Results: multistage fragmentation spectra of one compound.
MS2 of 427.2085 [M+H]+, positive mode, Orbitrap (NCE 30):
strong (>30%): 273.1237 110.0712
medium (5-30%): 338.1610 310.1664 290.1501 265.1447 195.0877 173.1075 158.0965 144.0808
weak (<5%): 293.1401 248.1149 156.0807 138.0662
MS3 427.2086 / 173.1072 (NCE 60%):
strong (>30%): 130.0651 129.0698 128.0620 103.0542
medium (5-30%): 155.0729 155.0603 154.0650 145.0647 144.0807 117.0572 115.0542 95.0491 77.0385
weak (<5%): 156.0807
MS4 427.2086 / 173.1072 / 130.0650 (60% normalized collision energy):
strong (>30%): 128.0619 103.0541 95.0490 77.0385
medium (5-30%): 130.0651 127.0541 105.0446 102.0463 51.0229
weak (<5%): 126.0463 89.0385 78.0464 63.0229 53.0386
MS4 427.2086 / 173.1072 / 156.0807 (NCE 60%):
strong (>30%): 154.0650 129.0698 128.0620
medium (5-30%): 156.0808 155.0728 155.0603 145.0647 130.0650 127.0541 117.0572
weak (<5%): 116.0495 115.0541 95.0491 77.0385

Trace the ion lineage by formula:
C21H27N6O4+, minus C10H14N4O4 gives C11H13N2+, minus C2H5N gives C9H8N+
C21H27N6O4+, minus C10H14N4O4 gives C11H13N2+, minus H3N gives C11H10N+
- What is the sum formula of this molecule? C21H26N6O4
- Top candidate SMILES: Cc1[nH]c2ccccc2c1CC(NC(=O)C(N)Cc1cnc[nH]1)C(=O)NC(C)C(=O)O
- Annotated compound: His-[D-2-ME-Trp]-Ala
